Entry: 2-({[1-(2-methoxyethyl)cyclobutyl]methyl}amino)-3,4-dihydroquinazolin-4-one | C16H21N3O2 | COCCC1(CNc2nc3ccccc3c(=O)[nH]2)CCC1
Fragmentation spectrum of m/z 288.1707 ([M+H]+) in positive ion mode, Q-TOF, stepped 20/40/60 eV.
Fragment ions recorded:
Intermediate (5–30 %) at m/z 95.086 [C7H11+], 67.054 [C5H7+], 90.034, 256.145 [C15H18N3O+], 117.045 [C7H5N2+].
Dominant (> 30 %) at m/z 288.172 [C16H22N3O2+], 162.067 [C8H8N3O+], 145.040 [C8H5N2O+].
Collision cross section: 165.1
